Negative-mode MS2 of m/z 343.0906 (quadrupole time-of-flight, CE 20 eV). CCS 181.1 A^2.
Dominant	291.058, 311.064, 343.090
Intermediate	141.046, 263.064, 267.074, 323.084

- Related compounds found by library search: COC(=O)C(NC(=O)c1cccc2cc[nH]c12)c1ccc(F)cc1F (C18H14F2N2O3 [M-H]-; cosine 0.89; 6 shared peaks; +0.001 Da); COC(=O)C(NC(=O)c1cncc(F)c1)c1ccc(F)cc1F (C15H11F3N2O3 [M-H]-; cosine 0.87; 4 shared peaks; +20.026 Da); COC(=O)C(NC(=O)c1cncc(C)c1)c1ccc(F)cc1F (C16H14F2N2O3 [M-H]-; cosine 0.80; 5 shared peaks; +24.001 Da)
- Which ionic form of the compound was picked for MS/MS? [M-H]-
- Which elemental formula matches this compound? C18H14F2N2O3
- Major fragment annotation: 323.084 C18H12FN2O3-; 311.064 C17H9F2N2O2-; 267.074 C16H9F2N2-; 141.046 C9H5N2-
- Resolved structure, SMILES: COC(=O)C(NC(=O)c1cccc2[nH]ccc12)c1ccc(F)cc1F
